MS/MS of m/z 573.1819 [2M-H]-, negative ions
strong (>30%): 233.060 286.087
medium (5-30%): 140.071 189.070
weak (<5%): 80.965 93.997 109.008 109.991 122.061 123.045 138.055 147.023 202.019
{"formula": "C11H17N3O4S", "smiles": "CC1C2CN(S(=O)(=O)N(C)CCC#N)C1(C(=O)O)C2", "instrument": "Bruker timsTOF Pro 2", "collision_energy": "stepped 20/40/60 eV", "ccs": "224.9"}
